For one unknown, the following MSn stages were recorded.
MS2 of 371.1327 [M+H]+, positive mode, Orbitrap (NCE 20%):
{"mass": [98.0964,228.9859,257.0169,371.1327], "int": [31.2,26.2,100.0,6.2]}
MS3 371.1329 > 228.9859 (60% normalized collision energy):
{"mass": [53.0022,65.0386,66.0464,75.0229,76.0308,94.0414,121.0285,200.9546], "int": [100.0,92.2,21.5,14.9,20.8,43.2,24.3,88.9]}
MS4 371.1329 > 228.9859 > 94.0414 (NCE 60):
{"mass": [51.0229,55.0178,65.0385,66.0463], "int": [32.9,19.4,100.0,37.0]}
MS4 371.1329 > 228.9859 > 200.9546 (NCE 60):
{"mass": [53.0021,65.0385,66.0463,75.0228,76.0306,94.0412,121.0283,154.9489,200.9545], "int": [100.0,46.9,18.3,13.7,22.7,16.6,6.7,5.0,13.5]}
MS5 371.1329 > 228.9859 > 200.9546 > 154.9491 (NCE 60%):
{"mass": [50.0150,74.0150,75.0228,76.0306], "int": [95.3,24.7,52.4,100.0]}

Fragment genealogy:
C17H28BrN2O2+ -(C8H18N2)-> C9H10BrO2+ -(C2H4)-> C7H6BrO2+ -(CH2O2)-> C6H4Br+
State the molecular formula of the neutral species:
C17H27BrN2O2
Can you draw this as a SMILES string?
C(C)Oc1c(Br)cc(CNCC2CCNCC2)cc1OCC
